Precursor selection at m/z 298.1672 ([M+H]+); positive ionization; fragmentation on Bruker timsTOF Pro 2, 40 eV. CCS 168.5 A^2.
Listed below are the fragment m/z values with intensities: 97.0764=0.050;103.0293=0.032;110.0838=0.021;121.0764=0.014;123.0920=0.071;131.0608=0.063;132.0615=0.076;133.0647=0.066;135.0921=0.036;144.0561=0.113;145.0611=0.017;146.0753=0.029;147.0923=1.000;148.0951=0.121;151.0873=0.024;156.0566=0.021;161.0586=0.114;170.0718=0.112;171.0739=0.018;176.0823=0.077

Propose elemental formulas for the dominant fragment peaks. 176.0823 C9H10N3O+, 170.0718 C10H8N3+, 161.0586 C8H7N3O+, 147.0923 C9H11N2+, 144.0561 C8H6N3+. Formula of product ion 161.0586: C8H7N3O+. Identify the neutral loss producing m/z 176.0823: C7H10N2. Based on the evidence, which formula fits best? C16H19N5O. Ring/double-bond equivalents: 10. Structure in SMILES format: COC1CC(c2nc(C)c(C)[nH]2)N(c2ncccc2C#N)C1. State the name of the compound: 2-[(2S,4R)-2-(4,5-dimethyl-1H-imidazol-2-yl)-4-methoxypyrrolidin-1-yl]pyridine-3-carbonitrile.
